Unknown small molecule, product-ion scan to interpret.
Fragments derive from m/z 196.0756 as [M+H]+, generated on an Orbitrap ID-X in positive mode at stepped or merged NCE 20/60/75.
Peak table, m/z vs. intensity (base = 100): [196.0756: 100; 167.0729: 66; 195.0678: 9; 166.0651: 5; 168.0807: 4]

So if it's [M+H]+, the molecule itself is 196.0756 - 1.0073 = 195.0683 Da.
A 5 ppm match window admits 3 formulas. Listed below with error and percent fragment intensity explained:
C13H9NO -0.5 ppm, 100%
C5H11ClFN5 -1.9 ppm, 10%
C5H13N3O3S +2.9 ppm, 0%
The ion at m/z 167.0729 discriminates the candidates: C13H9NO gives C12H9N+, while C5H11ClFN5 offers no subformula.
Final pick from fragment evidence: C13H9NO, at -0.5 ppm, RDBE 10.
Given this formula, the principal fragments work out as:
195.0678 C13H9NO+, loss of H
168.0807 C12H10N+, loss of carbon monoxide (CO)
167.0729 C12H9N+, loss of CHO
166.0651 C12H8N+, loss of formaldehyde (CH2O)
Identified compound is acridone; C13H9NO; O=c1c2ccccc2[nH]c2ccccc12
Predicted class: Organoheterocyclic compounds / Quinolines and derivatives
